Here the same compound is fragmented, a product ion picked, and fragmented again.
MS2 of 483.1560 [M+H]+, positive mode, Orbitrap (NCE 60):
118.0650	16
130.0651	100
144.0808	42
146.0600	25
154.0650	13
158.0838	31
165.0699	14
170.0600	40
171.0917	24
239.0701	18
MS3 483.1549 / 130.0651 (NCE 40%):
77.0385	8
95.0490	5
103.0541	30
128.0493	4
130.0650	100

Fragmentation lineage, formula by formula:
C28H23N2O6+, minus C19H15NO6 gives C9H8N+
Which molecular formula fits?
C28H22N2O6
Which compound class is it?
Neoflavonoids / Neoflavones
What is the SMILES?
O=C(COc1ccc2c(-c3ccccc3)cc(=O)oc2c1)NC(Cc1c[nH]c2ccccc12)C(=O)O
